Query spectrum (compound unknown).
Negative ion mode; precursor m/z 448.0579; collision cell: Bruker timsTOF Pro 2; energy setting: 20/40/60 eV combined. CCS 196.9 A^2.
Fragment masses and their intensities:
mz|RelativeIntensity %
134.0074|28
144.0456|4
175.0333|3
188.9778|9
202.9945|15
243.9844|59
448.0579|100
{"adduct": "[M-H]-", "neutral_mass": "449.0635", "precursor_ion": "C20H19ClN3O3S2-", "fragments": "243.9844 C9H7ClNO3S-, 202.9945 C8H8ClO2S-, 188.9778 C7H6ClO2S-, 134.0074 C7H4NS-", "formula": "C20H20ClN3O3S2", "rdbe": "12", "groups": "urea; benzene ring; pyrrolidine; thiazole; aryl chloride", "smiles": "CS(=O)(=O)c1ccc(CNC(=O)N2CCCC2c2nc3ccccc3s2)cc1Cl"}
